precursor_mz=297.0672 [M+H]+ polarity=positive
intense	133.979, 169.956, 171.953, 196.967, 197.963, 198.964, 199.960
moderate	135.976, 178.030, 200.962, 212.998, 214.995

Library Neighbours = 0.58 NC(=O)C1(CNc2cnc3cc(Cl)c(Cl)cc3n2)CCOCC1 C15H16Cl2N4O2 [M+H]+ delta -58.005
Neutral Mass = 296.0596
Formula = C13H14Cl2N4
Fragments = 196.967 C8H3Cl2N2+
Name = 6,7-dichloro-2-(4-methylpiperazin-1-yl)quinoxaline
Smiles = CN1CCN(c2cnc3cc(Cl)c(Cl)cc3n2)CC1
Instrument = Bruker timsTOF Pro 2
Collision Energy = 60 eV
Ccs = 169.5
